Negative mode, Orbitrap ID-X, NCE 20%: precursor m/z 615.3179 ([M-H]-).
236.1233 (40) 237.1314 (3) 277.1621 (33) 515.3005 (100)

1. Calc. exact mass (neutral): 616.3256
2. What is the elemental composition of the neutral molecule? C35H52O5S2
3. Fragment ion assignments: 277.1621 C17H25OS-; 237.1314 C14H21OS-; 236.1233 C14H20OS-
4. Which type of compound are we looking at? Phenol esters
5. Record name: Succinobucol
6. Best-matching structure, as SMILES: CC(C)(Sc1cc(C(C)(C)C)c(O)c(C(C)(C)C)c1)Sc1cc(C(C)(C)C)c(OC(=O)CCC(=O)O)c(C(C)(C)C)c1
